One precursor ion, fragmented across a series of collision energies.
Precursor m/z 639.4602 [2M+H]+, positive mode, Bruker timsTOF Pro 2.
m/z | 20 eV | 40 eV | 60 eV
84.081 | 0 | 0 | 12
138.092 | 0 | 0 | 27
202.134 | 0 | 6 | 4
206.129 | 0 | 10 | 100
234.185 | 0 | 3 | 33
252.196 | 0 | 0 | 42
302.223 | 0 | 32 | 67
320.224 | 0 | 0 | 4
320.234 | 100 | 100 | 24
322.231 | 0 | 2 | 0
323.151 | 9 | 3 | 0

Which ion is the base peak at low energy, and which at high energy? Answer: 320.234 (C18H30N3O2+) and 206.129 (C11H16N3O+), respectively.
{"fragments": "320.234 C18H30N3O2+, 302.223 C18H28N3O+, 252.196 C15H26NO2+, 234.185 C15H24NO+, 206.129 C11H16N3O+, 138.092 C8H12NO+, 84.081 C5H10N+", "formula": "C18H29N3O2", "smiles": "C1CCC(CC2(O)CCCCC2)N(C(=O)CCn2ccnc2)C1"}
